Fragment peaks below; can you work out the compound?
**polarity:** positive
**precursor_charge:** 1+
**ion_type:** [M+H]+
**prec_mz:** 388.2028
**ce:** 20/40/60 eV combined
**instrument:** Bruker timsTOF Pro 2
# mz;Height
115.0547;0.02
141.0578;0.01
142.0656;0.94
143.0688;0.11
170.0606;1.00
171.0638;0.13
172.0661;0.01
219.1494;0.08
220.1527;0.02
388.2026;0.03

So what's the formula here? C24H25N3O2. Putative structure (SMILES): O=C(NCC1CCCN(C(=O)Cc2cccc3cccnc23)C1)c1ccccc1.
